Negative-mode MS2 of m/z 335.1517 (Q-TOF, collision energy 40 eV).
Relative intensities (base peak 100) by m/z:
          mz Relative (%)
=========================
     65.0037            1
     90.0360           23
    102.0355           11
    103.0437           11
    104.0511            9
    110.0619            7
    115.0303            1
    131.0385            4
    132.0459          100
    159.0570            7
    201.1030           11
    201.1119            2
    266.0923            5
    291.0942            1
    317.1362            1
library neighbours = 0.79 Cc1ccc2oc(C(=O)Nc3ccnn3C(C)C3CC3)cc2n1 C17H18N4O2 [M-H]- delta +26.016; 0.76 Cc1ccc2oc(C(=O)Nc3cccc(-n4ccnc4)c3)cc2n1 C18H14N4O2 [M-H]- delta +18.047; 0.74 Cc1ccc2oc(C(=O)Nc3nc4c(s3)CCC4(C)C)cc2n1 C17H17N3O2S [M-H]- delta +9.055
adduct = [M-H]-
neutral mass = 336.1586
formula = C19H20N4O2
groups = amide, pyridine
smiles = CCCc1noc2nc(C3CC3)cc(C(=O)Nc3ncccc3C)c12
